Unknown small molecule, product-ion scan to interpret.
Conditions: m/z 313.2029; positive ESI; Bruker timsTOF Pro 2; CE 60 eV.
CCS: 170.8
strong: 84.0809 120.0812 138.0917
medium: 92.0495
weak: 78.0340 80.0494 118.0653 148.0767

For [M+H]+ the neutral molecule weighs 313.2029 - 1.0073 = 312.1956.
Mass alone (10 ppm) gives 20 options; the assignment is C18H24N4O, error +2.0 ppm, RDBE 9.
Given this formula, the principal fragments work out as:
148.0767 C9H10NO+, loss of C9H15N3
138.0917 C8H12NO+, loss of C10H13N3
120.0812 C8H10N+, loss of C10H15N3O
92.0495 C6H6N+, loss of C12H19N3O
84.0809 C5H10N+, loss of C13H15N3O
78.0340 C5H4N+, loss of C13H21N3O
Substructures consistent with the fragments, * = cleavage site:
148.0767 *C(=O)CCCc1ccccn1
120.0812 *CCCc1ccccn1
92.0495 *Cc1ccccn1
84.0809 *CC1CCCN1*
Structure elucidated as Cc1cnn(CC2CCCN2C(=O)CCCc2ccccn2)c1; its formula is C18H24N4O.
FYI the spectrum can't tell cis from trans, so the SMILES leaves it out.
